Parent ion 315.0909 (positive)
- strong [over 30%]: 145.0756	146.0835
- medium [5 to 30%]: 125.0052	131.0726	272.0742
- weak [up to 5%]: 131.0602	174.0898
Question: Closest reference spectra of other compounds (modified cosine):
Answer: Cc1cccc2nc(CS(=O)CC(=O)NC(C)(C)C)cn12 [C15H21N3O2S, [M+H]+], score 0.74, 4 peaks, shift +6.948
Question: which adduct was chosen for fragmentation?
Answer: [M+H]+
Question: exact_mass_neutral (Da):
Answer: 314.0837
Question: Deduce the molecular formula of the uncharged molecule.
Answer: C15H14N4O2S
Question: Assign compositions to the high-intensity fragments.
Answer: 125.0052 C6H5OS+
Question: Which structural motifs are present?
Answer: sulfone; benzene ring
Question: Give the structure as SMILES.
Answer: Cc1ccc(-n2nnnc2CS(=O)(=O)c2ccccc2)cc1
Question: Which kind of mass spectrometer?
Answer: Orbitrap ID-X
Question: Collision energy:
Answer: NCE 30
